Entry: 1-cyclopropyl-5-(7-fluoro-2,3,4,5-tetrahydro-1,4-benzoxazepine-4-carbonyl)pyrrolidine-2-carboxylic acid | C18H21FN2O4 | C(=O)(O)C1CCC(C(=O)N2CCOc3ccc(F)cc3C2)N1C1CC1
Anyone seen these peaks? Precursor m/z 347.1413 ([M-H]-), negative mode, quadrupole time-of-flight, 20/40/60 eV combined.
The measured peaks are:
+++ (>30%): 223.109 | ++ (5-30%): 151.088, 179.119 | + (<5%): 96.046, 347.142
